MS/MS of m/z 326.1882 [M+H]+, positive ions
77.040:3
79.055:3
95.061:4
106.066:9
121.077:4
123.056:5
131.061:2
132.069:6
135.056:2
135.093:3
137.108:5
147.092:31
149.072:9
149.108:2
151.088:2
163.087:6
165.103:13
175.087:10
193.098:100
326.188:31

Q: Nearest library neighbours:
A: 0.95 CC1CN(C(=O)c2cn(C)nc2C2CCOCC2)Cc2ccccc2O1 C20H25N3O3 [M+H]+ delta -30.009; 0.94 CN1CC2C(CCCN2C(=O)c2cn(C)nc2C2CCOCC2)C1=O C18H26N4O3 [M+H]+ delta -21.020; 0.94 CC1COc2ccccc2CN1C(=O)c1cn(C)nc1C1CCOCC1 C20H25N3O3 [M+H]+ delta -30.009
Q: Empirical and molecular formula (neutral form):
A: C16H24FN3O3
Q: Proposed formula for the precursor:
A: C16H25FN3O3+
Q: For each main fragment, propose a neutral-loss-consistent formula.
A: 132.069 C8H8N2+, 123.056 C6H7N2O+, 106.066 C4H9FNO+
Q: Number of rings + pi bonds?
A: 6
Q: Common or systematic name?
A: {3-fluoro-1-[1-methyl-3-(oxan-4-yl)-1H-pyrazole-4-carbonyl]piperidin-3-yl}methanol
Q: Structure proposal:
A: Cn1cc(C(=O)N2CCCC(F)(CO)C2)c(C2CCOCC2)n1
Q: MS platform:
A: Bruker timsTOF Pro 2
Q: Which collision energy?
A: 20/40/60 eV combined
Q: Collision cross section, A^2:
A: 172.8
